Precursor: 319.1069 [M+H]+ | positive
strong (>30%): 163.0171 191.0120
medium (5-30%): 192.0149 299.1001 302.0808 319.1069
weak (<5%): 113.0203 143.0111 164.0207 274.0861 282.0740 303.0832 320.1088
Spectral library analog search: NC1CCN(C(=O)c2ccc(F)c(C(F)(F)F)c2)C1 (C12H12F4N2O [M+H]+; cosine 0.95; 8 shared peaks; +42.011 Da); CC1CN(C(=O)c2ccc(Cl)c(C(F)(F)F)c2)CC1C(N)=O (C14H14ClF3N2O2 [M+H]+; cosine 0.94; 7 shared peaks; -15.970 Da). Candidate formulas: C14H14F4N2O2 (+1.5 ppm), C7H11F5N8O (+6.4 ppm), C14H20ClFN2OS (+8.6 ppm); 68 CHNOPSFCl formulas within 10 ppm. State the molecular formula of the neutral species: C14H14F4N2O2. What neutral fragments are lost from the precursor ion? H3N (ammonia) to 302.0808, FH (hydrogen fluoride) to 299.1001. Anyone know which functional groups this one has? amide, benzene ring, pyrrolidine, trifluoromethyl, aryl fluoride. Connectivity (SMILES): CC1CN(C(=O)c2ccc(F)cc2C(F)(F)F)CC1C(N)=O. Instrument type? Bruker timsTOF Pro 2. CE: stepped 20/40/60 eV. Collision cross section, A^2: 160.6.
